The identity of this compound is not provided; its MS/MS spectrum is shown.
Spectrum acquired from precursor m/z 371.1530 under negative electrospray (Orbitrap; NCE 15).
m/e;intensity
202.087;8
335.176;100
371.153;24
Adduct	[M+Cl]-
Fragments	335.176 C21H23N2O2-; 202.087 C12H12NO2-
Neutral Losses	ClH (hydrogen chloride) to 335.176
Formula	C21H24N2O2
Groups	amide; lactam; benzene ring
Smiles	Cc1ccc(NC(=O)C2CC(=O)N(c3ccc(C)cc3C)C2)c(C)c1
